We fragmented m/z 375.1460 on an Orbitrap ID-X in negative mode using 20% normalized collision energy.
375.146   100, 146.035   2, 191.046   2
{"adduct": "[M-H]-", "formula": "C21H20N4O3", "smiles": "c1(C2CCCCN2C(=O)c2ccc3c(c2)NC(=O)CO3)nc2ccccc2[nH]1"}
